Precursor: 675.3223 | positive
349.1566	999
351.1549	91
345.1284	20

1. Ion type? [2M+Na]+
2. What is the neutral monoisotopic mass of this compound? 326.1664
3. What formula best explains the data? C16H26N2O3S
4. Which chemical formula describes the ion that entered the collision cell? C32H52N4NaO6S2+
5. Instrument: Bruker timsTOF Pro 2
6. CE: 40 eV
7. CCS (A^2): 257.6
